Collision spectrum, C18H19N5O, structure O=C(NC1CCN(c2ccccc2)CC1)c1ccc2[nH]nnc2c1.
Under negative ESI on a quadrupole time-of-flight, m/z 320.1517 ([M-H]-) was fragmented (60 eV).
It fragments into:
Short (up to 5%)	161.045 [C7H5N4O-]
Medium (5 to 30%)	89.027 [C6H3N-] 115.030 117.033 118.041 [C6H4N3-]
Tall (over 30%)	90.035 [C6H4N-]
